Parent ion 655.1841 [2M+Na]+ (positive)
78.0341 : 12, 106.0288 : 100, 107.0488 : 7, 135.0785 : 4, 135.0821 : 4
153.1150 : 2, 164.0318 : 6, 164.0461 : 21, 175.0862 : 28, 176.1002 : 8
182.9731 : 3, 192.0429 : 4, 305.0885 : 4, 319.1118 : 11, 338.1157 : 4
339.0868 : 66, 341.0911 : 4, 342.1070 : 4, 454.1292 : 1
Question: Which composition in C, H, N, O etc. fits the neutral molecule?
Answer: C15H13FN4O3
Question: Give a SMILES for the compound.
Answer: Cc1ccc(NC(=O)Cn2c(=O)c(C#N)cn(C)c2=O)c(F)c1
Question: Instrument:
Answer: Bruker timsTOF Pro 2
Question: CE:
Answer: 60 eV
Question: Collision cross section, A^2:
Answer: 283.6
